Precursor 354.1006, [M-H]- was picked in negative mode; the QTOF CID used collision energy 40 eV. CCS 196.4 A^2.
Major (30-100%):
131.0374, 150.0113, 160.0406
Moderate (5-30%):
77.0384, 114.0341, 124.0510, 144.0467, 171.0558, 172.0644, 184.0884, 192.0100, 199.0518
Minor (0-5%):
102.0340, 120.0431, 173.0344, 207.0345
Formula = C19H18ClN3O2
Smiles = Cc1noc(-c2ccccc2)c1NC(=O)N(C)Cc1cccc(Cl)c1
